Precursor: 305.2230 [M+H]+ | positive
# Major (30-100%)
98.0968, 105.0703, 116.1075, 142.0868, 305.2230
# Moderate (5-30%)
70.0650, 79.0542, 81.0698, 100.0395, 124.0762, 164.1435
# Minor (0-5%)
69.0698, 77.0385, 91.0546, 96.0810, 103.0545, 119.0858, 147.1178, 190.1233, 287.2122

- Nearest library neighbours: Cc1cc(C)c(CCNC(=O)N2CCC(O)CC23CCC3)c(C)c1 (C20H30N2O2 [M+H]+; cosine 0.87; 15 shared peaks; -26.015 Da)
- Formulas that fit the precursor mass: C11H28N8S (-0.1 ppm), C18H28N2O2 (+2.1 ppm), C16H33O3P (-3.3 ppm), C11H25FN8O (+7.2 ppm), C13H26F2N6 (-9.8 ppm); 9 CHNOPSFCl formulas within 10 ppm
- Based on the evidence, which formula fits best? C18H28N2O2
- Determine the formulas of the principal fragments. 142.0868 C7H12NO2+; 116.1075 C6H14NO+; 98.0968 C6H12N+
- Sum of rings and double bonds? 6
- Annotated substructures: alcohol; urea; benzene ring; piperidine
- In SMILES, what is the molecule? Cc1cccc(C(C)(C)CNC(=O)N2CCC(O)CC2C)c1
- Which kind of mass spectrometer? Bruker timsTOF Pro 2
- Energy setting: 20/40/60 eV combined
- CCS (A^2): 175.3
